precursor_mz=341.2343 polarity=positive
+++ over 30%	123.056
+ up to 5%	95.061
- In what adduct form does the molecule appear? [M+H]+
- Molecular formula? C20H28N4O
- Ion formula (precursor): C20H29N4O+
- Write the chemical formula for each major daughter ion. 123.056 C6H7N2O+
- Which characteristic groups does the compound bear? amide; aniline nitrogen; benzene ring; pyrrolidine; pyrazole
- Propose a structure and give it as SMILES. C1(Nc2ccccc2)CCN(C(=O)c2cnn(C(C)(C)C)c2CC)C1
- Which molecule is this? 1-(1-tert-butyl-5-ethyl-1H-pyrazole-4-carbonyl)-N-phenylpyrrolidin-3-amine
- Instrument: Bruker timsTOF Pro 2
- CE: 40 eV
- Collision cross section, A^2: 186.6
